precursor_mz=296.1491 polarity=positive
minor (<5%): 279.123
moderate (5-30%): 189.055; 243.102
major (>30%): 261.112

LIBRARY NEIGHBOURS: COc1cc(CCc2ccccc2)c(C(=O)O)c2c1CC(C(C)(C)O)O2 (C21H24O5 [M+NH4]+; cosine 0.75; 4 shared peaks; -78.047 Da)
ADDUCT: [M+NH4]+
CANDIDATE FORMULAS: C13H20F2O2S (+0.2 ppm), C15H18O5 (-0.5 ppm), C9H19N4O4P (+3.2 ppm), C10H18F4O4 (+4.1 ppm); 12 CHNOPSFCl formulas within 5 ppm
FORMULA: C15H18O5
FRAGMENTS: 261.112 C15H17O4+; 243.102 C15H15O3+; 189.055 C11H9O3+
CLASS: Coumarins and derivatives
NP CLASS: Shikimates and Phenylpropanoids; Coumarins
SMILES: COc1ccc2ccc(=O)oc2c1CC(O)C(C)(C)O
NAME: Meranzin
MAIN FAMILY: Rutaceae
INSTRUMENT: Orbitrap ID-X
COLLISION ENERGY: NCE 15%
